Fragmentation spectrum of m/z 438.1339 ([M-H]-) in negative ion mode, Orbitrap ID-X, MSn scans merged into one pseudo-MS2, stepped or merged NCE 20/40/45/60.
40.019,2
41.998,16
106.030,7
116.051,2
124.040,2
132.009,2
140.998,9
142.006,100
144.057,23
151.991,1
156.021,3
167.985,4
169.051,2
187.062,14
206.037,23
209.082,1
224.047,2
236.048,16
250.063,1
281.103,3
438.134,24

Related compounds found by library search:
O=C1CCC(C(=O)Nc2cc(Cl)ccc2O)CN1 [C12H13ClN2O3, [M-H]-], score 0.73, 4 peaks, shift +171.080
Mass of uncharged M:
439.1411
Possible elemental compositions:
C22H22ClN5O3 (+0.1 ppm), C21H22N5O4P (+0.5 ppm), C14H32Cl2N3O6P (+1.4 ppm), C15H29F3NO6PS (+1.5 ppm), C14H20F3N7O6 (-3.5 ppm); 109 CHNOPSFCl formulas within 5 ppm
Write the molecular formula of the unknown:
C22H22ClN5O3
Fragment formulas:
206.037 C11H9ClNO-; 144.057 C8H6N3-; 142.006 C6H5ClNO-
Anyone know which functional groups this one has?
amide, methoxy, benzene ring, pyridine, piperidine, pyrazole, aryl chloride
What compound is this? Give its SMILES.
COc1ccc(Cl)cc1NC(=O)C1CCCN(C(=O)c2cc(-c3ccccn3)n[nH]2)C1
Compound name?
N-(5-CHLORO-2-METHOXYPHENYL)-1-[5-(PYRIDIN-2-YL)-1H-PYRAZOLE-3-CARBONYL]PIPERIDINE-3-CARBOXAMIDE
